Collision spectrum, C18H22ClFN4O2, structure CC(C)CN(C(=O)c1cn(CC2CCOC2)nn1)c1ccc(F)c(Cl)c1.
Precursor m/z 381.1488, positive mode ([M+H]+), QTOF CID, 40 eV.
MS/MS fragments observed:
s 30-100%: m/z 85.0655 [C5H9O+], 112.0763, 135.0543 [C7H7N2O+], 163.0442, 176.0512 [C10H7FNO+], 186.0121 [C8H6ClFNO+], 191.0623, 275.1195
Ion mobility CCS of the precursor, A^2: 186.2
